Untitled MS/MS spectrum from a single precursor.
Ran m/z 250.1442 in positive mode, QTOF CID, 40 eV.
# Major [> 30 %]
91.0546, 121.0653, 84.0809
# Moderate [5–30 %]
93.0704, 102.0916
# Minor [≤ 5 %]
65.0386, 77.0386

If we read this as [M+H]+, the neutral should be 250.1442 - 1.0073 = 249.1369 Da.
Mass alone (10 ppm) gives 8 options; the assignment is C14H19NO3, error +1.7 ppm, RDBE 6.
Fragments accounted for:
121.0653 C8H9O+, loss of C6H11NO2
102.0916 C5H12NO+, loss of C9H8O2
93.0704 C7H9+, loss of C7H11NO3
91.0546 C7H7+, loss of C7H13NO3; benzyl/tropylium
84.0809 C5H10N+, loss of C9H10O3; tetrahydropyridinium (piperidine type)
Parts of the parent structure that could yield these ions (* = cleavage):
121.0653 *Cc1ccccc1OC
102.0916 *N1CCCC(O)C1
93.0704 *Cc1ccccc1*
91.0546 *Cc1ccccc1*
Output: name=1-(3-hydroxypiperidin-1-yl)-2-(2-methoxyphenyl)ethan-1-one; formula=C14H19NO3; smiles=c1cccc(CC(=O)N2CCCC(O)C2)c1OC
